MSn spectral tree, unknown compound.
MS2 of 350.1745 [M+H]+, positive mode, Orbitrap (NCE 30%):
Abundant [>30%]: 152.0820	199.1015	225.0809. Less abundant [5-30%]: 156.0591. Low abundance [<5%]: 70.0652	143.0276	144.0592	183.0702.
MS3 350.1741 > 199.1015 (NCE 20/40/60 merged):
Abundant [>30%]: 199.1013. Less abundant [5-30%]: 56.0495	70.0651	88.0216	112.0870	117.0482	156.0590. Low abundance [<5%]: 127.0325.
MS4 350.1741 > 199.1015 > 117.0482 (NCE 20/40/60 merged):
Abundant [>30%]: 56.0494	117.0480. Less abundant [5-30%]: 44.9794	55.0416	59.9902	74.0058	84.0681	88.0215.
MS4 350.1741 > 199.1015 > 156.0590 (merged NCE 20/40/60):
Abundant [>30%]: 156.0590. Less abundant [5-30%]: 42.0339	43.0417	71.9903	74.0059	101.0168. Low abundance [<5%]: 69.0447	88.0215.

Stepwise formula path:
C15H24N7OS+ -(C7H9N3O)-> C8H15N4S+ -(C2H5N)-> C6H10N3S+
{"formula": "C15H23N7OS", "smiles": "CCc1nsc(N2CCN(C(=O)Nc3cn(C)nc3CC)CC2)n1"}
